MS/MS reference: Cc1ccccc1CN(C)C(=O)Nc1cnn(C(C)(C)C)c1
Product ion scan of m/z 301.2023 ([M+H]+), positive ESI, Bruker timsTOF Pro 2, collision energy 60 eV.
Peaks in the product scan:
77.0396;26, 79.0554;23, 82.0410;9, 103.0550;20, 105.0707;100, 110.0356;73
